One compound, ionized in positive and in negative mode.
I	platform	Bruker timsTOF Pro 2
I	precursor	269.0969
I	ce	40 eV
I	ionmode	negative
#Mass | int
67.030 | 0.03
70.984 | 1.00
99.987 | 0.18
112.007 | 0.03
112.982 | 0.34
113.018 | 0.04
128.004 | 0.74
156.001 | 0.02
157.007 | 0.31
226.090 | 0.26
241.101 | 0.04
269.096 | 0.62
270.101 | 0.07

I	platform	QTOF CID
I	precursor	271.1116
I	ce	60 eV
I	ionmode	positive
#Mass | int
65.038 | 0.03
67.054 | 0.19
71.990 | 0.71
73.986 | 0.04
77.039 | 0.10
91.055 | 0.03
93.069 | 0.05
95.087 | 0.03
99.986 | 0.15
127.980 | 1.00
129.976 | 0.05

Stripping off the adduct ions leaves 270.1042 from 269.0969 as [M-H]-, 270.1043 from 271.1116 as [M+H]+.
{"formula": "C12H18N2O3S", "fragments": "from the [M+H]+ precursor, 127.980 C4H2NO2S+; 99.986 C3H2NOS+; 93.069 C7H9+; 71.990 C2H2NS+; 67.054 C5H7+", "smiles": "CN(C(=O)c1csc(=O)[nH]1)C1CCC(CO)CC1"}
